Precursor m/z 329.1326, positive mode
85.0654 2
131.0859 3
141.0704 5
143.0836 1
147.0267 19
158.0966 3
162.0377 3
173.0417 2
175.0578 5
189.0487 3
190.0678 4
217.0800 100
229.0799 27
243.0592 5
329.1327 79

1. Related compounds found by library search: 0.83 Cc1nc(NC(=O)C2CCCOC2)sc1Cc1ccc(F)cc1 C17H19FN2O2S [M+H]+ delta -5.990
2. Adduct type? [M+H]+
3. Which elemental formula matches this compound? C18H20N2O2S
4. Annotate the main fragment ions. 243.0592 C13H11N2OS+, 229.0799 C13H13N2S+, 217.0800 C12H13N2S+
5. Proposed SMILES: O=C(Nc1nc(-c2ccc3c(c2)CCC3)cs1)C1CCCOC1
6. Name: N-[4-(2,3-dihydro-1H-inden-5-yl)-1,3-thiazol-2-yl]oxane-3-carboxamide
7. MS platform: Bruker timsTOF Pro 2
8. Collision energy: 20/40/60 eV combined
9. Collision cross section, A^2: 183.8
